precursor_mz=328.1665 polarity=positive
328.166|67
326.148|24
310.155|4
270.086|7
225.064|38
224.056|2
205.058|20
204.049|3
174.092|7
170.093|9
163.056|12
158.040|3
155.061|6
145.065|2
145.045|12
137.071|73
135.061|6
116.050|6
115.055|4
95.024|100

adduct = [M+H]+
neutral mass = 327.1583
formula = C18H21N3O3
rdbe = 10
groups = carboxylic acid; amide; benzene ring; pyrrolidine; pyrazole
name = (3S,4R)-4-phenyl-1-[1-(propan-2-yl)-1H-pyrazole-3-carbonyl]pyrrolidine-3-carboxylic acid
smiles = c1(C(=O)N2CC(C(=O)O)C(c3ccccc3)C2)ccn(C(C)C)n1
instrument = Bruker timsTOF Pro 2
collision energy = 20/40/60 eV combined
ccs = 180.5
